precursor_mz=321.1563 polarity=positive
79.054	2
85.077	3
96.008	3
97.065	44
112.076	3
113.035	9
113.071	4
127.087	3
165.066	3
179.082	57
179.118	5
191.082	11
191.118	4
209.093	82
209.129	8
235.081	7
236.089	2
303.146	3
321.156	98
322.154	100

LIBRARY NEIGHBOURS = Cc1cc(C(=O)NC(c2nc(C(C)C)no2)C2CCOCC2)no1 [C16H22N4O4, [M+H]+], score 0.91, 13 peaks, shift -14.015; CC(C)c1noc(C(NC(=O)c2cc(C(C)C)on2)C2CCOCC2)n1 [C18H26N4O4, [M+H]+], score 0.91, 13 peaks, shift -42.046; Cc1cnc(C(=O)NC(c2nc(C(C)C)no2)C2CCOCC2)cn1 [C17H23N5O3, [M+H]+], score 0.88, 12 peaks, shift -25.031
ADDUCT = [M+H]+
NEUTRAL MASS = 320.1485
CANDIDATE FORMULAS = C15H20N4O4 (+1.8 ppm), C8H17F5N8 (-1.9 ppm), C15H28O3S2 (+3.2 ppm), C11H24F3N2O3P (+4.2 ppm); 30 CHNOPSFCl formulas within 10 ppm
FORMULA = C15H20N4O4
SMILES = CC(C)c1noc(C(NC(=O)c2ccon2)C2CCOCC2)n1
INSTRUMENT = Bruker timsTOF Pro 2
COLLISION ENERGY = 20 eV
CCS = 174.5
